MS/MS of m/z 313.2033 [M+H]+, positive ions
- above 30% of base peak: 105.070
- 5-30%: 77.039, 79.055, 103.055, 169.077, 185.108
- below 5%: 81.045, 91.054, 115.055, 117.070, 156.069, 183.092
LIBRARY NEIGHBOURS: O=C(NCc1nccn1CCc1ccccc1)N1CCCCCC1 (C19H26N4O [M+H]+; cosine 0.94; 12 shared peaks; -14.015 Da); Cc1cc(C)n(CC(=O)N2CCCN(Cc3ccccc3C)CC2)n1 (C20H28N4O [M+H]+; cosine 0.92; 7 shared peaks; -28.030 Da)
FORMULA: C18H24N4O
DIAGNOSTIC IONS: 77.039 = phenyl
SMILES: CN(C(=O)NCc1nccn1CCc1ccccc1)C1CCC1
INSTRUMENT: Bruker timsTOF Pro 2
COLLISION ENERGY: 60 eV
CCS: 173.0
